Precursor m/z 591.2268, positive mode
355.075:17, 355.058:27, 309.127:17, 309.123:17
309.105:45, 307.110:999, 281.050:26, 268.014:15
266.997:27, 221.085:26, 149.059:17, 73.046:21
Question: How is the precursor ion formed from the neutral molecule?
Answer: [2M+Na]+
Question: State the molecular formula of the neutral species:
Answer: C13H20N2O3S
Question: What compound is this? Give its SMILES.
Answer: CN(CC1CCCOC1)c1ccc(S(C)(=O)=O)cn1
Question: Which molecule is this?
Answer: 5-methanesulfonyl-N-methyl-N-[(oxan-3-yl)methyl]pyridin-2-amine
Question: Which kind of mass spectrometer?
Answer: Bruker timsTOF Pro 2
Question: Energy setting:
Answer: 40 eV
Question: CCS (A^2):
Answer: 221.8
